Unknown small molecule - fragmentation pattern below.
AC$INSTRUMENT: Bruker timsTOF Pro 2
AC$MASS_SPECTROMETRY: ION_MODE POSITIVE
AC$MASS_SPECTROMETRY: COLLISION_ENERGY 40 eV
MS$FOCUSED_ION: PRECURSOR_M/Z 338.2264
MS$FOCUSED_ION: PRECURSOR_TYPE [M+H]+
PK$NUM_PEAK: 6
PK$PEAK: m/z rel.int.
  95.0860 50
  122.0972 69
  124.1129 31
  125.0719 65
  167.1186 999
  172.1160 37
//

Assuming [M+H]+, subtracting the adduct gives 338.2264 - 1.0073 = 337.2191 Da for the neutral.
Accurate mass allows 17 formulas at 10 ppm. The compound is C18H31N3OS (+1.0 ppm, 5 rings plus double bonds).
Fragments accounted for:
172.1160 C9H18NS+, loss of C9H14N2O
167.1186 C9H15N2O+, loss of C9H17NS
125.0719 C6H9N2O+, loss of C12H23NS
124.1129 C8H14N+, loss of C10H18N2OS
122.0972 C8H12N+, loss of C10H20N2OS
95.0860 C7H11+, loss of C11H21N3OS
Cleavage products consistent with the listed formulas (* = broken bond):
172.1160 *N1CCSC2(CCCCC2)C1
167.1186 *C(=O)NCC1CCN(C2CC2)C1
125.0719 *C(=O)NCC1CCN(*)C1
124.1129 *CC1CCN(C2CC2)C1
Match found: C18H31N3OS / O=C(NCC1CCN(C2CC2)C1)N1CCSC2(CCCCC2)C1
Because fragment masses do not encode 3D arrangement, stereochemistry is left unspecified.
